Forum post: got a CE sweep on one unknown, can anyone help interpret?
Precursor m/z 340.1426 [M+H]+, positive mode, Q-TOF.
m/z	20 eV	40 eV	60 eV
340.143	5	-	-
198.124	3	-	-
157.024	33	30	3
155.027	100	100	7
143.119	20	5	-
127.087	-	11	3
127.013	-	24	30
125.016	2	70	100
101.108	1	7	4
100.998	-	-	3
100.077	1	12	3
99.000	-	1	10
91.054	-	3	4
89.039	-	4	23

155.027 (C8H8ClO+) dominates at low energy and 125.016 (C7H6Cl+) at high energy.
Elemental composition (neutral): C16H22ClN3O3
Enter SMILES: COc1cc(Cl)ccc1CNC(=O)N1CCCN(C(C)=O)CC1
